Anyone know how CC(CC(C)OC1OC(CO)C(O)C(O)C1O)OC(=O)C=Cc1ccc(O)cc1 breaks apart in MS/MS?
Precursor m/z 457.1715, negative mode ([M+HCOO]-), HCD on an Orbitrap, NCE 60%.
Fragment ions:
strong (>30%): 119.0501 [C8H7O-] 145.0294 [C9H5O2-] 163.0400 [C9H7O3-]
medium (5-30%): 59.0135 [C2H3O2-] 71.0135 [C3H3O2-] 117.0345 [C8H5O-]
weak (<5%): 85.0293 [C4H5O2-] 101.0241 [C4H5O3-] 118.0423 [C8H6O-] 121.0293 [C7H5O2-]
